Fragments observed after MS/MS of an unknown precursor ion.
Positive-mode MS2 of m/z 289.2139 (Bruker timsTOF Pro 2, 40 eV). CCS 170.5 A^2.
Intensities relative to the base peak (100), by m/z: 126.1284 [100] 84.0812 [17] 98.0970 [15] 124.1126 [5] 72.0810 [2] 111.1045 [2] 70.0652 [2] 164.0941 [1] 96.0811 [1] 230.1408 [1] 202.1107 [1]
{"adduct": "[M+H]+", "diagnostic_ions": "84.0812 = tetrahydropyridinium (piperidine type)", "formula": "C15H24N6", "rdbe": "7", "smiles": "CCCN1CCC(Nc2cc(CC)nc3ncnn23)CC1"}
